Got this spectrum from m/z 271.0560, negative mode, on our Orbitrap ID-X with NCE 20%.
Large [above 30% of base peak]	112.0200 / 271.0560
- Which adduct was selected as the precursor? [M-H]-
- what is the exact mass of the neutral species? 272.0631
- Candidate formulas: C11H13FN2O3S (+0.7 ppm), C8H18Cl2N4S (+1.3 ppm), C13H17ClO2S (-1.8 ppm), C10H15ClF2O4 (+2.1 ppm), C11H11ClF2N4 (-2.8 ppm); 22 CHNOPSFCl formulas within 5 ppm
- Give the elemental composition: C11H13FN2O3S
- Identify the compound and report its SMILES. N(C(=O)C1CCCC1)S(=O)(=O)c1ccc(F)cn1
